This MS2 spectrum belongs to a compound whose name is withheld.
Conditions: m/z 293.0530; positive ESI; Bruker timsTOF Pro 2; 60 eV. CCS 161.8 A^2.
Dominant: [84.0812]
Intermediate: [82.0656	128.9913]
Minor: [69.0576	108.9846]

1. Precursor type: [M+H]+
2. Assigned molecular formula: C11H14ClFN2O2S
3. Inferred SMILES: O=S(=O)(NC1CCCNC1)c1cc(F)ccc1Cl
